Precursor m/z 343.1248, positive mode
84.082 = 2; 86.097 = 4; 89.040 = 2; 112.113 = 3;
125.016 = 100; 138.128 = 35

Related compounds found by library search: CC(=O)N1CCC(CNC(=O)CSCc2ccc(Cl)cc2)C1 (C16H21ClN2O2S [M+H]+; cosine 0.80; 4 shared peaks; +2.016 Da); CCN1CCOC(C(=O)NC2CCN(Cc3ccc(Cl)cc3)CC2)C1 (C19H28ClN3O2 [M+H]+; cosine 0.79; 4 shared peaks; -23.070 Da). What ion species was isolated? [M+H]+. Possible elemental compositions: C16H23ClN2O2S (+1.9 ppm), C13H22Cl2F2N4 (-4.2 ppm), C25H14N2 (+5.3 ppm); 78 CHNOPSFCl formulas within 10 ppm. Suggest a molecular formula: C16H23ClN2O2S. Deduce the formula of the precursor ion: C16H24ClN2O2S+. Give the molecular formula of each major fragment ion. 138.128 C9H16N+; 125.016 C7H6Cl+; 112.113 C7H14N+; 86.097 C5H12N+. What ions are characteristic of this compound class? 125.016 = chlorobenzyl, 84.082 = tetrahydropyridinium (piperidine type). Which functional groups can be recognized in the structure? sulfone; secondary amine; tertiary amine; benzene ring; piperidine; aryl chloride. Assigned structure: O=S1(=O)CC(NCc2ccc(Cl)cc2)C(N2CCCCC2)C1. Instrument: Bruker timsTOF Pro 2. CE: 40 eV. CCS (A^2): 175.5.
